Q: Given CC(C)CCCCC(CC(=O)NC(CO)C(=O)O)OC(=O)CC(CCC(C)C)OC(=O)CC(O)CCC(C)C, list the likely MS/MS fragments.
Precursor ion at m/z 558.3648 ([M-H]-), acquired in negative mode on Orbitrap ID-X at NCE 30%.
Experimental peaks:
#1 59.0134=25
#2 104.0349=37
#3 141.0915=55
#4 159.1024=198
#5 194.1543=34
#6 198.1134=22
#7 226.1439=225
#8 242.1389=67
#9 256.1541=999
#10 274.1647=144
#11 398.2532=159
